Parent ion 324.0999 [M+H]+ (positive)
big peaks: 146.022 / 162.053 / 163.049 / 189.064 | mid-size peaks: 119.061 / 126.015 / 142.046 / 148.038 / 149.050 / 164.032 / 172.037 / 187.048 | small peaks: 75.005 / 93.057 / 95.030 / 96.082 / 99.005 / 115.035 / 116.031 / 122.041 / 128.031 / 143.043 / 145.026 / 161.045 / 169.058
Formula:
C12H16F3N3O2S
Canonical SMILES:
O=S1(=O)CCN(CCNc2ccc(C(F)(F)F)cn2)CC1
MS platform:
Bruker timsTOF Pro 2
Energy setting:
60 eV
CCS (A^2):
169.4
